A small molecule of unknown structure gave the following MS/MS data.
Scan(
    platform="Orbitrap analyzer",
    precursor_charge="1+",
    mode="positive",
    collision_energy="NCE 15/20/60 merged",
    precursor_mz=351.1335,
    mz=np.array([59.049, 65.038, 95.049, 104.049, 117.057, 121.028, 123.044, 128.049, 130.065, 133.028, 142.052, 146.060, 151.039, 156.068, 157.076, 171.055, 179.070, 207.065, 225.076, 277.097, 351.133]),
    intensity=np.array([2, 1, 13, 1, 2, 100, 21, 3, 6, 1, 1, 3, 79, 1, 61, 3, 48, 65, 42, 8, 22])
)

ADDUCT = [M+H]+
FORMULA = C20H18N2O4
SMILES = CCOC(=O)COc1ccccc1C(=O)c1cnn(-c2ccccc2)c1
